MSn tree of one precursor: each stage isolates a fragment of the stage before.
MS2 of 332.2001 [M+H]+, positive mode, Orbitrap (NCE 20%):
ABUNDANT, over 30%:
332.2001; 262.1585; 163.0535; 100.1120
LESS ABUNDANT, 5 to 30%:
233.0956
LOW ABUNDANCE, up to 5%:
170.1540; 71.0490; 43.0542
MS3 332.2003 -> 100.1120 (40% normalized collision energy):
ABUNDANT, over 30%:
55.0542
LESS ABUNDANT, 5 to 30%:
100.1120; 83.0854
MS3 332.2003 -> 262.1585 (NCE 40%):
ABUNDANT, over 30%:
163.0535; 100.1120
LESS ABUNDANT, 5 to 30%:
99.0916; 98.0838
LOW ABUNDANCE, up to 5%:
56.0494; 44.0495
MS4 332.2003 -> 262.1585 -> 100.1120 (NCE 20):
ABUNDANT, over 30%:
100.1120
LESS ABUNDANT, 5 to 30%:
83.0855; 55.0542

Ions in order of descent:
C15H30N3O3S+ -(C9H16N2O3S)-> C6H14N+
C15H30N3O3S+ -(C4H6O)-> C11H24N3O2S+ -(C5H10N2O2S)-> C6H14N+
Question: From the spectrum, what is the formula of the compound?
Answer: C15H29N3O3S
Question: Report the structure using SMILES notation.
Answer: CC(C)C(=O)N1CCCN(S(=O)(=O)N2CCCCC2C)CC1
